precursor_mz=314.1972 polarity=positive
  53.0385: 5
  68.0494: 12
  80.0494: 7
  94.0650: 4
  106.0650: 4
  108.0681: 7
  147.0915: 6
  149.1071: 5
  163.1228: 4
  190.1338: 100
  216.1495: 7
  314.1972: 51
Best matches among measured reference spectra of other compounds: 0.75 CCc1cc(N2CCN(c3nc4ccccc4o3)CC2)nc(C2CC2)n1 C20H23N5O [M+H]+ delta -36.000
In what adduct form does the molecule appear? [M+H]+
Formulas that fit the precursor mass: C17H31NS2 (+0.4 ppm), C17H23N5O (-1.1 ppm), C16H27NO5 (+3.2 ppm); 9 CHNOPSFCl formulas within 5 ppm
Proposed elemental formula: C17H23N5O
In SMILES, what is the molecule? Cc1nc(C2CC2)nc(N2CCN(Cc3cocn3)CC2)c1C
Instrument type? Orbitrap ID-X, MSn scans merged into one pseudo-MS2
Energy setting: merged NCE 20/40/45/60
